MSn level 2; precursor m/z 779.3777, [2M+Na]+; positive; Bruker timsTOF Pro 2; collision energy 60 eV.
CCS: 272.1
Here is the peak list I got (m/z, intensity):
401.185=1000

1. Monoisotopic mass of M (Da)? 378.1943
2. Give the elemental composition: C23H26N2O3
3. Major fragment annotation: 401.185 C23H26N2NaO3+
